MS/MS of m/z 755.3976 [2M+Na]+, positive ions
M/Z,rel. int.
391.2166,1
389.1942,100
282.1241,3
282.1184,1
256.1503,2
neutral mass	366.2056
formula	C21H26N4O2
fragments	389.1942 C21H26N4NaO2+
groups	amide; tertiary amine; urea; benzene ring; piperazine
smiles	CN1CCN(C(=O)CNC(=O)NCc2ccccc2)C(c2ccccc2)C1
instrument	Bruker timsTOF Pro 2
collision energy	20/40/60 eV combined
ccs	276.4
